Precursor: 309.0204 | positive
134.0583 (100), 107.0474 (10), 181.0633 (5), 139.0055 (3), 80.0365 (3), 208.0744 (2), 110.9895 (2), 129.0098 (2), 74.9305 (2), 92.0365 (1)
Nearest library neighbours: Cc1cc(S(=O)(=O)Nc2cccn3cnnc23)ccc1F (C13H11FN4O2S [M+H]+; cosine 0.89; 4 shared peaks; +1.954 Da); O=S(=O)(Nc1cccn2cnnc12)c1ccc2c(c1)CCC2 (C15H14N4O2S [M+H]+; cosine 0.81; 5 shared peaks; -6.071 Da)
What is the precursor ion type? [M+H]+
Formula: C12H9ClN4O2S
Top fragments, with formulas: 134.0583 C6H6N4+
In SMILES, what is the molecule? O=S(=O)(Nc1cccn2ncnc12)c1ccc(Cl)cc1
Any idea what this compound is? 4-CHLORO-N-{[1,2,4]TRIAZOLO[1,5-A]PYRIDIN-8-YL}BENZENE-1-SULFONAMIDE
MS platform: Orbitrap ID-X
Energy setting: NCE 60%
